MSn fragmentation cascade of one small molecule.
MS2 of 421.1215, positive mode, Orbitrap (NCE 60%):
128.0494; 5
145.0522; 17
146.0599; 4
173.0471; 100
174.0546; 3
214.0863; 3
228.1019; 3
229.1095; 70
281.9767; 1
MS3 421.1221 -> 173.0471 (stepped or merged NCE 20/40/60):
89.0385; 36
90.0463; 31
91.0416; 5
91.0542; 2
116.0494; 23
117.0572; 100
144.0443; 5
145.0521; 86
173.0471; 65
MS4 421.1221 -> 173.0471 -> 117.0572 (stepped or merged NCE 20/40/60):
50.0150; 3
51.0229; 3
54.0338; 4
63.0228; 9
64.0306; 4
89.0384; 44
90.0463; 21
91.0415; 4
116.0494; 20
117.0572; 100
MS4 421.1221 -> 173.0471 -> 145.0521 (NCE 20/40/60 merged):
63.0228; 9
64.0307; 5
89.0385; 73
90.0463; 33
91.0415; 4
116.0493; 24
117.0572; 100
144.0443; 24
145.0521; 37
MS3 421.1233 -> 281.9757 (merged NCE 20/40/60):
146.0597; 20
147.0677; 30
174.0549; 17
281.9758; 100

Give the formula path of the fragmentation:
C23H21N2O4S+ -(C13H14NO2S)-> C10H7NO2+ -(C2O2)-> C8H7N+
C23H21N2O4S+ -(C13H14NO2S)-> C10H7NO2+ -(CO)-> C9H7NO+
- By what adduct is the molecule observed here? [M+H]+
- What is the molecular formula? C23H20N2O4S
- Elucidated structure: CC1(C)CC(=O)c2c(oc3ccc(NS(=O)(=O)c4cccc5cccnc45)cc23)C1
